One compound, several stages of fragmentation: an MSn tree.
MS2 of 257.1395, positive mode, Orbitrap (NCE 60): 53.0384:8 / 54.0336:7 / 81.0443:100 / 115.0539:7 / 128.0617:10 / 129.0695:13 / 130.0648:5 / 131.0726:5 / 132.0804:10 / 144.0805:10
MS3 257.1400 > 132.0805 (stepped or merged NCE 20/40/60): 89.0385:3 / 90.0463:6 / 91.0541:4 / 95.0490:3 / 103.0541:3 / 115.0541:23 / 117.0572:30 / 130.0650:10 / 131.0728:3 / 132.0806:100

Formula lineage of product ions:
C14H17N4O+ -(C5H7N3O)-> C9H10N+
Adduct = [M+H]+
Formula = C14H16N4O
Smiles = NC1c2ccccc2CC1NC(=O)Cn1cccn1
